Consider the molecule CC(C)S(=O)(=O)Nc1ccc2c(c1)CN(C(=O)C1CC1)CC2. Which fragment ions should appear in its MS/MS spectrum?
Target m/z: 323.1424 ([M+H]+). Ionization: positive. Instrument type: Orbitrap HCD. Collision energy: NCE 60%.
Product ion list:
41.0385 13
69.0333 100
119.0727 34
120.0805 95
130.0650 25
131.0728 11
132.0806 46
145.0758 19
146.0836 32
147.0915 37
148.0993 20
149.1071 26
157.0758 23
160.0629 29
173.0709 16
174.0787 18
175.0865 30
201.1022 11
215.1180 26
216.1258 40
